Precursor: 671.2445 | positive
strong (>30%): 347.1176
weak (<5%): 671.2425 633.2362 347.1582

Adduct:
[2M+Na]+
What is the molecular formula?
C19H17FN2O2
Instrument:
Bruker timsTOF Pro 2
CE:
20 eV
Collision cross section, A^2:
229.9
